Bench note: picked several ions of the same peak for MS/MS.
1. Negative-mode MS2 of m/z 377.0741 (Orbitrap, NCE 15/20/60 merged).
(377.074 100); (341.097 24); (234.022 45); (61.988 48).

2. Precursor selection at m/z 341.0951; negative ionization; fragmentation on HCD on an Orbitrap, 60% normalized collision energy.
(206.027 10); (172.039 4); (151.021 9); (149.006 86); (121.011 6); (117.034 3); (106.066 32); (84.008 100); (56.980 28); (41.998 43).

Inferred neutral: 342.1047 from 377.0741 as [M+Cl]-; 342.1024 from 341.0951 as [M-H]-
Molecular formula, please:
C18H18N2O3S
Interpreted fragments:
from the [M+Cl]- precursor, 341.097 C18H17N2O3S-, 234.022 C11H8NO3S-
Give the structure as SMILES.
Cc1ccccc1NC(=O)NCC(O)c1ccc(-c2ccco2)s1
